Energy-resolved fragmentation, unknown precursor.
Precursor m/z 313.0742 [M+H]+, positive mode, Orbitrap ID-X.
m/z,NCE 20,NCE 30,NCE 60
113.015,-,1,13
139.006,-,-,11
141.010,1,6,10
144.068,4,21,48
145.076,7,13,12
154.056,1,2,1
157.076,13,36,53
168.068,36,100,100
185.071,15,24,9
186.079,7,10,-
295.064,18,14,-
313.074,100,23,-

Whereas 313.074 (C17H14ClN2O2+) is the most intense fragment under gentle conditions, 168.068 (C11H8N2+) prevails under harsh ones.
{"formula": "C17H13ClN2O2", "smiles": "O=C(COc1ccc(Cl)cc1)Nc1cccc2cccnc12", "name": "2-(4-chlorophenoxy)-N-quinolin-8-ylacetamide"}
